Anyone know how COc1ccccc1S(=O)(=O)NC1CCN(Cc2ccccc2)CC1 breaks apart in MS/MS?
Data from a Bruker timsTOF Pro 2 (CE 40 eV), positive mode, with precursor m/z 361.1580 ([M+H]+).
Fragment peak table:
MZ: 82.065 91.054 174.128
relative abundance: 3 100 19
